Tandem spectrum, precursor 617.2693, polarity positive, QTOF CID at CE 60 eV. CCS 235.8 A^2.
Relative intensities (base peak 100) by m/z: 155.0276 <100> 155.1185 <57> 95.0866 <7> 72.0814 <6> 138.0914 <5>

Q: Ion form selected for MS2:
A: [2M+H]+
Q: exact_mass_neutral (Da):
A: 308.1307
Q: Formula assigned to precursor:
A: C28H41N8O4S2+
Q: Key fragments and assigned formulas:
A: 155.1185 C8H15N2O+, 155.0276 C6H7N2OS+, 138.0914 C8H12NO+, 95.0866 C7H11+, 72.0814 C4H10N+
Q: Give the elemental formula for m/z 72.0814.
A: C4H10N+
Q: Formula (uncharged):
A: C14H20N4O2S
Q: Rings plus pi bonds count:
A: 7
Q: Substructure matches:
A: lactam, urea, thiazole
Q: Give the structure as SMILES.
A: Cc1nc(NC(=O)NCC2CC(=O)N(C3CC3)C2)sc1C
